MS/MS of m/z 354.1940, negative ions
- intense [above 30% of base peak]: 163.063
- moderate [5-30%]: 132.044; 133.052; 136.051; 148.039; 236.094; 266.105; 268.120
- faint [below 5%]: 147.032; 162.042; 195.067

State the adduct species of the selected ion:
[M-H]-
Monoisotopic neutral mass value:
355.2008
Possible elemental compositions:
C19H25N5O2 (+1.3 ppm), C16H29ClF3N3 (+3.0 ppm), C16H31F2NO3S (+5.6 ppm), C17H35Cl2NO2 (-9.0 ppm); 33 CHNOPSFCl formulas within 10 ppm
Neutral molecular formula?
C19H25N5O2
Q: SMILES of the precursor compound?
CCC(C)(O)CN(Cc1ccccc1)c1cc(COC)nc2ncnn12
Which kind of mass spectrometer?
Bruker timsTOF Pro 2
Which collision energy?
40 eV
Collision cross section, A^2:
188.9
